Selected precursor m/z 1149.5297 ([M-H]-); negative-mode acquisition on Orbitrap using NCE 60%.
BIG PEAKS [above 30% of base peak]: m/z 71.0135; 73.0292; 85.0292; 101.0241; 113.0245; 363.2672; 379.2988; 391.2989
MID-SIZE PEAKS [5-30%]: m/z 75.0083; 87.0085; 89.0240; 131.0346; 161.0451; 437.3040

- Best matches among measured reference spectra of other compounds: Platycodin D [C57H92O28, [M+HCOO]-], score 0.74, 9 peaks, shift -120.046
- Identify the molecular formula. C54H86O26
- Major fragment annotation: 437.3040 C29H41O3-, 131.0346 C5H7O4-, 113.0245 C5H5O3-, 101.0241 C4H5O3-, 87.0085 C3H3O3-, 85.0292 C4H5O2-, 73.0292 C3H5O2-, 71.0135 C3H3O2-
- What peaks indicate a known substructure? 113.0245 = hexuronic-acid or hexose ring fragment
- Candidate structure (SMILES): C(OC1OC(CO)C(OC2OC(C)C(O)C(O)C2O)C(O)C1O)C1OC(OC(=O)C23CCC4(C)C(=CCC5C6(C)CC(O)C(O)C(C)(C(=O)O)C6CCC54C)C2CC(C)(C)CC3O)C(OC2OC(CO)C(O)C(O)C2O)C(O)C1O
